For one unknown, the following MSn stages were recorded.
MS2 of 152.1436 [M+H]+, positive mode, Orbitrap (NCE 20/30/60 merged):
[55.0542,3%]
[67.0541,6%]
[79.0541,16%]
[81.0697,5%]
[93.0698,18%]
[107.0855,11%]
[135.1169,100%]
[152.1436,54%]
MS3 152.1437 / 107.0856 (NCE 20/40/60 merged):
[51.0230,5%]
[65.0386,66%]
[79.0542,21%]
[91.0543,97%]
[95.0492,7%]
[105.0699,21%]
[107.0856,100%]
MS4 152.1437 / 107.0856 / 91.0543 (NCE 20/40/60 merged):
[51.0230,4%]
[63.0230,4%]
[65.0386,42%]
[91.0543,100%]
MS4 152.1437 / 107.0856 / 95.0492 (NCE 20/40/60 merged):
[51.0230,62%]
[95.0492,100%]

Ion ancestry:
C10H18N+, minus C2H7N gives C8H11+, minus CH4 gives C7H7+
{"formula": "C10H17N", "class": "Organic nitrogen compounds > Organonitrogen compounds > Amines", "smiles": "NC12CC3CC(CC(C3)C1)C2", "name": "amantadine"}
